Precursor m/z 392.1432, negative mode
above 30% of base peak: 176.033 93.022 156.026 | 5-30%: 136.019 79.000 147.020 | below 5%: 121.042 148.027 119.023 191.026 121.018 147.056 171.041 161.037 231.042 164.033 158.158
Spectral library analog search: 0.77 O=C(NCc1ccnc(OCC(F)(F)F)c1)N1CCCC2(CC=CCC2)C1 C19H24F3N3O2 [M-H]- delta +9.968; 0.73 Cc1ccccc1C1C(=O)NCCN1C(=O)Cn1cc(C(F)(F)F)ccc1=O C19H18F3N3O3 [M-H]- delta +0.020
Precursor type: [M+HCOO]-
Which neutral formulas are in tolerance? C13H22F5N3S (-1.3 ppm), C15H20F3N3O3 (-2.0 ppm), C12H22ClN7O3 (-6.5 ppm), C14H15F2N9 (+9.1 ppm); 62 CHNOPSFCl formulas within 10 ppm
Molecular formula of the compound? C15H20F3N3O3
Q: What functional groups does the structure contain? urea, pyridine, morpholine, trifluoromethyl
Which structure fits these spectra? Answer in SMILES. CCC1CN(C(=O)NCc2ccnc(OCC(F)(F)F)c2)CCO1
Which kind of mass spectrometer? Bruker timsTOF Pro 2
Which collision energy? 60 eV
Collision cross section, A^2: 192.0
